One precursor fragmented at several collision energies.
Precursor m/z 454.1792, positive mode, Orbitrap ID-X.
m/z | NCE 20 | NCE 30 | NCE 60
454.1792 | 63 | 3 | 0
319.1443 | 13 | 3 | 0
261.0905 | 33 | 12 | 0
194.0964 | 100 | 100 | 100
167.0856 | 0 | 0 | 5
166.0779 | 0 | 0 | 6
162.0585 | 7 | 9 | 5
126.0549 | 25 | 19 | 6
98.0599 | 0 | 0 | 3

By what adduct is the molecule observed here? [M+H]+. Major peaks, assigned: 319.1443 C20H19N2O2+, 261.0905 C10H17N2O4S+, 194.0964 C14H12N+, 126.0549 C6H8NO2+. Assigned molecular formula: C24H27N3O4S. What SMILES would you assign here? O=C(NCCN1CCS(=O)(=O)CC1)C1CC(=O)N(c2ccc3c(c2)Cc2ccccc2-3)C1.
